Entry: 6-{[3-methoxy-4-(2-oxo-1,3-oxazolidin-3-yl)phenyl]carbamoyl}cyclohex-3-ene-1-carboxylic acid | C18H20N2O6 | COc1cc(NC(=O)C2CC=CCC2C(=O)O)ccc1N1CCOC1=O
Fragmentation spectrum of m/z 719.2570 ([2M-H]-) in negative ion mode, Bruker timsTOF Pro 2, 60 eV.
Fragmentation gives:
peak_mz & rel_int \\
107.0477 & 44 \\
107.0513 & 211 \\
151.0408 & 750 \\
207.0779 & 1000 \\
315.1357 & 590 \\
341.1128 & 117 \\
359.1253 & 248 \\
Ion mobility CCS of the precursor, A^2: 257.7
